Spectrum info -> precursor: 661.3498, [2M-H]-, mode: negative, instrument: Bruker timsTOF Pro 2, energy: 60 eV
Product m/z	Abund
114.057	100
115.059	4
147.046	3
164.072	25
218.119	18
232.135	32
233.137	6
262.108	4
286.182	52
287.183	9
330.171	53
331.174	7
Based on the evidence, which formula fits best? C19H25NO4. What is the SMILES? O=C(O)C1CCN(C(=O)CCc2cccc(OC3CCCC3)c2)C1.
